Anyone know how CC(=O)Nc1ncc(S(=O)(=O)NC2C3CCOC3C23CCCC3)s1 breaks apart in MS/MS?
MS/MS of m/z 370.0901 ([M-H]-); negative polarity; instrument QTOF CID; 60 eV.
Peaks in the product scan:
peak_mz;abundance;label
63.9615;31;O2S-
64.9694;17;HO2S-
95.9781;100;
112.9811;10;
113.9891;28;
136.1134;17;C9H14N-
138.9965;15;C5H3N2OS-
212.0750;13;C10H14NO2S-
Ion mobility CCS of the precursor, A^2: 181.4
